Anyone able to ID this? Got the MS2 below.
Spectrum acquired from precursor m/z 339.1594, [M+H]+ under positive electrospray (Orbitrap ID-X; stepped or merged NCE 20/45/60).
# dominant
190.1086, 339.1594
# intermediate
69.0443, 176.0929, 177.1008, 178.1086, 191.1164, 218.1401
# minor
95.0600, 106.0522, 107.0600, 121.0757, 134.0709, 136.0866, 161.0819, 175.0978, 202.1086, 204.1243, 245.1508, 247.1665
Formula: C14H22N6O2S
Smiles: CCS(=O)(=O)N1CCN(c2nnc(-c3cccn3C)n2C)CC1
